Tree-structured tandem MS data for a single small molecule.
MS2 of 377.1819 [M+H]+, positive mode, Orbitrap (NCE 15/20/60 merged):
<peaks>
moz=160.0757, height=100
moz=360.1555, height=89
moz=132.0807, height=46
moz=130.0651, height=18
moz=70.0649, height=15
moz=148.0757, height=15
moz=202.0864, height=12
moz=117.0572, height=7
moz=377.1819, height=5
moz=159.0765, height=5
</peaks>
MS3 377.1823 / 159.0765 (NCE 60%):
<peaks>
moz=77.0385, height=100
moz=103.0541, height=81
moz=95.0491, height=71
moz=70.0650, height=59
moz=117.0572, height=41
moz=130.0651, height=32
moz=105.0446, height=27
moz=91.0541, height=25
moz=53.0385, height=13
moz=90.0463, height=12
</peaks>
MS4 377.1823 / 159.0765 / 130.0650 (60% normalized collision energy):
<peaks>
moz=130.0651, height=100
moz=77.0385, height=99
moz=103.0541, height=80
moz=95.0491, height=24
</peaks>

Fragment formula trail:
C18H25N4O5+, minus C12H14N2O2 gives C6H11N2O3+
Formula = C18H24N4O5
Class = Amino acids, peptides, and analogues
Smiles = COc1cccc2ccn(CCC(=O)NC(CCCNC(N)=O)C(=O)O)c12
